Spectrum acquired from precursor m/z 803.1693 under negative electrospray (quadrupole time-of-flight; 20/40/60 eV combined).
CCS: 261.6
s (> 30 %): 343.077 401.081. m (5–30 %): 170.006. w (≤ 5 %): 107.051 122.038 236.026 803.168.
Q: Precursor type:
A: [2M-H]-
Q: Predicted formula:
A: C19H18N2O6S
Q: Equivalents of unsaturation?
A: 12
Q: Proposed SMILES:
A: Cc1cc(S(=O)(=O)Nc2ccc3oc(C4CC4)nc3c2)ccc1OCC(=O)O
